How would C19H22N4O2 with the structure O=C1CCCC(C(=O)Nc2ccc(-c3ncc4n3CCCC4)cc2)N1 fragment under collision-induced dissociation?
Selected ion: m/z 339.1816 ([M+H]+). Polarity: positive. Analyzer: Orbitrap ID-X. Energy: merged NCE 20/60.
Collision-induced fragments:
339.1814[1.00]
214.1341[0.49]
213.1263[0.25]
240.1135[0.12]
98.0601[0.12]
172.0871[0.08]
96.0808[0.07]
252.1498[0.07]
55.0179[0.07]
79.0542[0.05]
311.1871[0.05]
268.1447[0.05]
240.1496[0.05]
70.0651[0.04]
242.1292[0.04]
215.1183[0.03]
